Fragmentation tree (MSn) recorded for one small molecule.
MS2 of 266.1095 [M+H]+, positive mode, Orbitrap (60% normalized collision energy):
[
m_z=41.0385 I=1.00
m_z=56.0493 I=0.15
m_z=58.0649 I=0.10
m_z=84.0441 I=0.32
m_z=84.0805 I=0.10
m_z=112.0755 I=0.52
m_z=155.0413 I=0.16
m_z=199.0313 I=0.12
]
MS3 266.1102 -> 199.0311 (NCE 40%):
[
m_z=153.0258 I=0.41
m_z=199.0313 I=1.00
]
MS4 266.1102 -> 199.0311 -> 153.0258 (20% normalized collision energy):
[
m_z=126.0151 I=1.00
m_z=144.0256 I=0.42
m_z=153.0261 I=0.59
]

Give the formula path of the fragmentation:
C13H14F2N3O+ -(C2H10FN)-> C11H4FN2O+
Q: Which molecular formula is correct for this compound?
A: C13H13F2N3O
Q: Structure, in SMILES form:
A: O=C(CCn1cnc2cc(F)c(F)cc21)NC1CC1
